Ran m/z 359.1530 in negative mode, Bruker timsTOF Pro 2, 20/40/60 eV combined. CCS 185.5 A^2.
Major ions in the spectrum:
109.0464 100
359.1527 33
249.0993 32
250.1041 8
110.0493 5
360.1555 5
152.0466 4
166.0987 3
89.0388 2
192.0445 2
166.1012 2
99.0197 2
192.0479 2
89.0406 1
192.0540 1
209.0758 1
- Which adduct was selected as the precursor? [M-H]-
- What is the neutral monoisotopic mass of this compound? 360.1598
- Which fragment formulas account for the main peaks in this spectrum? 249.0993 C11H13N4O3-, 166.0987 C8H12N3O-, 109.0464 C7H6F-
- Which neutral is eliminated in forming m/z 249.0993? C7H7F
- From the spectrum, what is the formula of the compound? C18H21FN4O3
- functional_groups: amide; benzene ring; piperidine; aryl fluoride
- SMILES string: Cc1noc(C2CCN(C(=O)CNC(=O)Cc3cccc(F)c3)CC2)n1
